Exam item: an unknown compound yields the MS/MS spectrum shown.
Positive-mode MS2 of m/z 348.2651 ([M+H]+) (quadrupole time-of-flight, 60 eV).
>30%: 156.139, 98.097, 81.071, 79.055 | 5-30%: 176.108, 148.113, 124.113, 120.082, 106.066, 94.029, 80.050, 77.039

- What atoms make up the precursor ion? C20H34N3O2+
- Best-fit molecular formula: C20H33N3O2
- rdbe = 6
- Which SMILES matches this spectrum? COCCN1CCC(CNC(=O)C2CCC(n3cccc3)CC2)CC1
- Proposed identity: N-{[1-(2-methoxyethyl)piperidin-4-yl]methyl}-4-(1H-pyrrol-1-yl)cyclohexane-1-carboxamide
